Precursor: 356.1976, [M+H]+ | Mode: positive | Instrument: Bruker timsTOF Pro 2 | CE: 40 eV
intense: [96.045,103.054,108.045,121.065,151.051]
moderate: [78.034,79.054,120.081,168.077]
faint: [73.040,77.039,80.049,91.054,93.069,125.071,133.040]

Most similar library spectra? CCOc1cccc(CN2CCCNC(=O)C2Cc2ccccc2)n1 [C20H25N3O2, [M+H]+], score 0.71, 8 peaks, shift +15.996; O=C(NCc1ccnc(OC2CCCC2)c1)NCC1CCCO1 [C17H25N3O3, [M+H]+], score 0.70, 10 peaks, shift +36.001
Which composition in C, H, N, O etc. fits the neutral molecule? C20H25N3O3
Identify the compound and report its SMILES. N(Cc1ccc(OC2CCCC2)nc1)C(=O)NC(CO)c1ccccc1
